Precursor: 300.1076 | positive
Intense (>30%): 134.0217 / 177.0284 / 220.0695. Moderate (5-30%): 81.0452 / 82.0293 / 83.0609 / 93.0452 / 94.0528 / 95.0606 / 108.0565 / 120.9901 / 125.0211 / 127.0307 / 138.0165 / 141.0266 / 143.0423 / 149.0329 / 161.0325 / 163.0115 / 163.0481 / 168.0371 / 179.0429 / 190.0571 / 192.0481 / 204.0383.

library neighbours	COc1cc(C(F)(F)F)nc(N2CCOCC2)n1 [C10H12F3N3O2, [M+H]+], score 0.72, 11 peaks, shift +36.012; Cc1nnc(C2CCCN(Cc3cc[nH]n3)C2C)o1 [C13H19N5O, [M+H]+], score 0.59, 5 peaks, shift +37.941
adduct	[M+H]+
formula	C12H12F3N5O
fragments	220.0695 C8H9F3N3O+, 177.0284 C6H4F3N2O+, 81.0452 C4H5N2+
groups	methoxy, pyrimidine, trifluoromethyl
smiles	COc1cc(C(F)(F)F)nc(N(C)Cc2ncccn2)n1
instrument	Bruker timsTOF Pro 2
collision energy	60 eV
ccs	155.3
